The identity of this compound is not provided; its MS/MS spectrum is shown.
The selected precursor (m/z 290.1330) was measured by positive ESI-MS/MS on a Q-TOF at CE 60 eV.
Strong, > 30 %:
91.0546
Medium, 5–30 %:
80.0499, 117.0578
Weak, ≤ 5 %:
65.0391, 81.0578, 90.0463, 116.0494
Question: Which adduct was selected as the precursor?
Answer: [M+H]+
Question: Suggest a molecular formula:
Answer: C15H19N3OS
Question: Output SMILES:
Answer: CN(CC(O)C1CC1)c1nnc(Cc2ccccc2)s1
